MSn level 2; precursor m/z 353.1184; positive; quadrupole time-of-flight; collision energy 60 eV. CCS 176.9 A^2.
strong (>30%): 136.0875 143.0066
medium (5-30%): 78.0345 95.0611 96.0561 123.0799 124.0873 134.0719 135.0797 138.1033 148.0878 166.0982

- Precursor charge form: [M+H]+
- exact_mass_neutral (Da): 352.1102
- Which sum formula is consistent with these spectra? C16H18ClFN4O2
- Structure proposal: c1(F)c(Cl)cccc1CC(=O)NCC1CCOC1c1nnc(C)[nH]1
